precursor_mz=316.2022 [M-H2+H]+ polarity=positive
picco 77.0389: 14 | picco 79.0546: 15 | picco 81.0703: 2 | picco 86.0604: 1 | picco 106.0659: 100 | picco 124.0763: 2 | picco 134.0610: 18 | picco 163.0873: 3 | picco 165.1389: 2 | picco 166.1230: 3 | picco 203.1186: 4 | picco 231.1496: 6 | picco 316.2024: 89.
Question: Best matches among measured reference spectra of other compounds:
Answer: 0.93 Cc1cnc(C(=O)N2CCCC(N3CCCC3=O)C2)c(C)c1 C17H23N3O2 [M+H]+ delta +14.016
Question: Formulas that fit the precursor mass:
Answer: C18H27N3O2 (+0.8 ppm), C15H28FN3O3 (-2.8 ppm), C11H24FN9O (+5.6 ppm); 12 CHNOPSFCl formulas within 10 ppm
Question: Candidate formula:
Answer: C18H27N3O2
Question: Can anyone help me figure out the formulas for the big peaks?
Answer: 134.0610 C8H8NO+; 106.0659 C7H8N+; 79.0546 C6H7+
Question: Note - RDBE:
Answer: 7
Question: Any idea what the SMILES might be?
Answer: CCC(C)C(=O)Nc1ccccc1CN1CCCC(C(N)=O)C1
Question: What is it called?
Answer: 1-{[2-(2-methylbutanamido)phenyl]methyl}piperidine-3-carboxamide
Question: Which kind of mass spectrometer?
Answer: Bruker timsTOF Pro 2
Question: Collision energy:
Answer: 20/40/60 eV combined
Question: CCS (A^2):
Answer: 173.5
